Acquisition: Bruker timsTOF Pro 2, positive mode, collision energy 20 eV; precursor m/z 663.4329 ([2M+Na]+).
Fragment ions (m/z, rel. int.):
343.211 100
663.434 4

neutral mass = 320.2212
formula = C17H28N4O2
precursor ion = C34H56N8NaO4+
fragments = 343.211 C17H28N4NaO2+
